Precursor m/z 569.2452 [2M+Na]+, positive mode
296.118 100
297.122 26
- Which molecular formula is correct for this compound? C15H16FN3O
- Total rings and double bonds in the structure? 9
- MS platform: Bruker timsTOF Pro 2
- Collision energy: 40 eV
- Collision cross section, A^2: 239.7
